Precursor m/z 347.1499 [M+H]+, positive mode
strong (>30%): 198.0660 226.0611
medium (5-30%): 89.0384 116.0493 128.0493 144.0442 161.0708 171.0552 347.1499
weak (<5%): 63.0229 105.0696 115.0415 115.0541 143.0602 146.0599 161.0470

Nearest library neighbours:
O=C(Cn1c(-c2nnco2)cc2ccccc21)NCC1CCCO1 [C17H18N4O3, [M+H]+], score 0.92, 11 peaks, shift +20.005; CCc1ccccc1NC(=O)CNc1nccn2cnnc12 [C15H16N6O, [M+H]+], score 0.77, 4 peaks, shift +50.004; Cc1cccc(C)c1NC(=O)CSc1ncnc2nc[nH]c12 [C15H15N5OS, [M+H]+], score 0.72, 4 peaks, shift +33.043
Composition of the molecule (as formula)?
C20H18N4O2
Output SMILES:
O=C(Cn1c(-c2nnco2)cc2ccccc21)NCCc1ccccc1
Which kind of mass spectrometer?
Orbitrap ID-X, MSn scans merged into one pseudo-MS2
Energy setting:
NCE 15/20/30/40/60 merged
